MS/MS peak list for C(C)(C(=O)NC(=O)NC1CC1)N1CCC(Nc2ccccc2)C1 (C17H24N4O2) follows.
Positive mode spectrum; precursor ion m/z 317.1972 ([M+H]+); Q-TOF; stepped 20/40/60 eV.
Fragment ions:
strong (>30%): 260.1400 189.1392
medium (5-30%): 234.1603 146.0966 144.0812 139.0872 118.0655 96.0812
